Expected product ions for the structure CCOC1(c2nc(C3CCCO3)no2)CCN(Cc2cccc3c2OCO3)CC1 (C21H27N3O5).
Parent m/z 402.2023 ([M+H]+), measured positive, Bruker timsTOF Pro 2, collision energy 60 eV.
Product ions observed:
135.045, 999;
105.034, 90;
79.054, 129;
77.039, 202
CCS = 200.9
